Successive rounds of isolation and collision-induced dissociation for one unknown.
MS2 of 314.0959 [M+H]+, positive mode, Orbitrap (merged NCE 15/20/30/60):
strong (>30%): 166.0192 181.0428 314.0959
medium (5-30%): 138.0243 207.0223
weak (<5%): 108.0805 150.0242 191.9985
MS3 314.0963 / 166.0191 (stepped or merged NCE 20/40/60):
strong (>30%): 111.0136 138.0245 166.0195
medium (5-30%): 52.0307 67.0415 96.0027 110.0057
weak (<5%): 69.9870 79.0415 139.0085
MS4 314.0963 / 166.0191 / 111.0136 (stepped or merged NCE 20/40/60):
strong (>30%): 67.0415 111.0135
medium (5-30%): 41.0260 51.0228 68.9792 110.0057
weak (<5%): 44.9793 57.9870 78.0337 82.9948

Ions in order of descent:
C16H16N3O2S+, minus C9H10NO gives C7H6N2OS+, minus C2HNO gives C5H5NS+
Which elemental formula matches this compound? C16H15N3O2S. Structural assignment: COc1ccc2nc(NC(=O)Nc3cccc(C)c3)sc2c1.
